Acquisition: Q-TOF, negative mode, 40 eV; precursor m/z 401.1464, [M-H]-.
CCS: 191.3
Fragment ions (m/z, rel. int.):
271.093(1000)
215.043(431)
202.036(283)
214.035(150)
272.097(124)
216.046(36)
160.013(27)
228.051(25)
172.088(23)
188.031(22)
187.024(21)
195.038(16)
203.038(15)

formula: C18H17F3N8
groups: tertiary amine, aniline nitrogen, benzene ring, piperazine, imidazole, pyrimidine, trifluoromethyl
smiles: FC(F)(F)c1cc(N2CCN(Cc3nc4ccccc4[nH]3)CC2)n2ncnc2n1
